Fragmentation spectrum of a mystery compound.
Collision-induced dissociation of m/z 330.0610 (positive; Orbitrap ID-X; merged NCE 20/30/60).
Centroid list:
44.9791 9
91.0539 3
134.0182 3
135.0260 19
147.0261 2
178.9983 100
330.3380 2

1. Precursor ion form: [M+H]+
2. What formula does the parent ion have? C17H16NO2S2+
3. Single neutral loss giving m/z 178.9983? C8H9NO2
4. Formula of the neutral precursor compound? C17H15NO2S2
5. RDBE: 11
6. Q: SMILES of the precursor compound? COc1ccc(C(=O)NC(c2ccsc2)c2cccs2)cc1
